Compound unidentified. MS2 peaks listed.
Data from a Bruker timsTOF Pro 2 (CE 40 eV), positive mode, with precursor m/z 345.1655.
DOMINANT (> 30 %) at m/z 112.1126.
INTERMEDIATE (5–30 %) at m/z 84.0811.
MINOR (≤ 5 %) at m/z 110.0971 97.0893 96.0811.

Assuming [M+H]+, subtracting the adduct gives 345.1655 - 1.0073 = 344.1582 Da for the neutral.
59 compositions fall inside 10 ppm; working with C16H25FN2O3S (+3.6 ppm; RDBE 5).
So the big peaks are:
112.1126 C7H14N+, loss of C9H12FNO3S
84.0811 C5H10N+, loss of C11H16FNO3S; tetrahydropyridinium (piperidine type)
Interpreted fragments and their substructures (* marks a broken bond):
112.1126 *C1CCN(CC)CC1
Top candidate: N-(1-ethylpiperidin-4-yl)-3-fluoro-4-methoxy-N,2-dimethylbenzene-1-sulfonamide, C16H25FN2O3S, SMILES COc1ccc(S(=O)(=O)N(C)C2CCN(CC)CC2)c(C)c1F
